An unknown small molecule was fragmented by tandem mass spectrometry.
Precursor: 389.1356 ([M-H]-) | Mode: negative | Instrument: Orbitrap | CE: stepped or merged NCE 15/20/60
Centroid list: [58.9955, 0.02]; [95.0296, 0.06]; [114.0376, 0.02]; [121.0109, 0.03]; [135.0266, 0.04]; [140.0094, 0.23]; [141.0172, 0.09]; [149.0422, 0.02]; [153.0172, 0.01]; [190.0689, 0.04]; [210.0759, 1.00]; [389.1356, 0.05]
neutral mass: 390.1413
fragments: 210.0759 C11H13FNS-, 190.0689 C11H12NS-
formula: C20H23FN2O3S
name: N-(3,4-dimethoxyphenyl)-7-(2-fluorophenyl)-1,4-thiazepane-4-carboxamide
smiles: COc1ccc(NC(=O)N2CCSC(c3ccccc3F)CC2)cc1OC
